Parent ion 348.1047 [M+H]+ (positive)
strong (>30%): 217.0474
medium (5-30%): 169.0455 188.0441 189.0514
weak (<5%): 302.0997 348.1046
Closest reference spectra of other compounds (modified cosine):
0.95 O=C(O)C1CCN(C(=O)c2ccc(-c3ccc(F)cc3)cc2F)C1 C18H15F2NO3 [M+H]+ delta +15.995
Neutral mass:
347.0969
Top-ranked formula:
C18H15F2NO4
What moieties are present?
carboxylic acid; amide; benzene ring; morpholine; aryl fluoride
Canonical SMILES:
O=C(O)C1CN(C(=O)c2ccc(-c3ccc(F)cc3)cc2F)CCO1
Instrument:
Bruker timsTOF Pro 2
Energy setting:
stepped 20/40/60 eV
CCS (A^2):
178.6
